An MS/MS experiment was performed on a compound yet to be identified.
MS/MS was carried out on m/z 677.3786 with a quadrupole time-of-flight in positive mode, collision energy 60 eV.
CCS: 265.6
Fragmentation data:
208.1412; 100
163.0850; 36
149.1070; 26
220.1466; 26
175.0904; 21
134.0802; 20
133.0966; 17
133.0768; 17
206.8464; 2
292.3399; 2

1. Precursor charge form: [2M+H]+
2. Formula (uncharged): C18H22N6O
3. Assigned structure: CCN1C(=O)CCC(CNc2cc(C#N)ccn2)C1c1cnn(C)c1
